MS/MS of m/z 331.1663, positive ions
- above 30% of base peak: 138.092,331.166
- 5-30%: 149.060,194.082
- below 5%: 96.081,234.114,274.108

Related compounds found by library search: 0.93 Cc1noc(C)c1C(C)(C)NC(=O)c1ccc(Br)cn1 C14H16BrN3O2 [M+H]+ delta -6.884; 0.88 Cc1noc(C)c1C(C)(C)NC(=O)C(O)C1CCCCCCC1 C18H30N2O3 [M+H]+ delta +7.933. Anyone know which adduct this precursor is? [M+H]+. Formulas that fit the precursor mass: C15H29ClF2OS (-1.7 ppm), C18H22N2O4 (+3.2 ppm), C18H22F4O (-5.0 ppm), C14H28ClFO5 (-5.8 ppm), C18H23ClN4 (-6.4 ppm); 48 CHNOPSFCl formulas within 10 ppm. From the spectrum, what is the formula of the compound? C18H22N2O4. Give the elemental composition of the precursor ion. C18H23N2O4+. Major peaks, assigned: 194.082 C10H12NO3+; 149.060 C9H9O2+; 138.092 C8H12NO+; 96.081 C6H10N+. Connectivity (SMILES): Cc1noc(C)c1C(C)(C)NC(=O)Cc1ccc2c(c1)OCCO2. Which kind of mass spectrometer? Bruker timsTOF Pro 2. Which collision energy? 20 eV. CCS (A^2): 177.0.
